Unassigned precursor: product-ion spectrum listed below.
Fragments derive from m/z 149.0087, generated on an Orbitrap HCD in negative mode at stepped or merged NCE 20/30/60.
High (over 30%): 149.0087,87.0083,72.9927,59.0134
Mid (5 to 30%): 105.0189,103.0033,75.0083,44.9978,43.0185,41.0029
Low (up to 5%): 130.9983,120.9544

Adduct [M-H]- -> M = 149.0087 + 1.0073 = 150.0160 Da
Formula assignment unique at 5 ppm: C4H6O6 (err -3.1 ppm, RDBE 2).
Peak-by-peak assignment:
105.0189 C3H5O4-, loss of carbon dioxide (CO2)
103.0033 C3H3O4-, loss of formic acid (or H2O + CO) (CH2O2)
87.0083 C3H3O3-, loss of CH2O3
75.0083 C2H3O3-, loss of C2H2O3
72.9927 C2HO3-, loss of C2H4O3
59.0134 C2H3O2-, loss of C2H2O4; acetate or sugar cross-ring ion
44.9978 CHO2-, loss of C3H4O4
43.0185 C2H3O-, loss of C2H2O5
41.0029 C2HO-, loss of C2H4O5
Biosynthetic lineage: Fatty acids; Fatty Acids and Conjugates; Hydroxy fatty acids
Our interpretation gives Tartaric acid (C4H6O6): O=C(O)C(O)C(O)C(=O)O
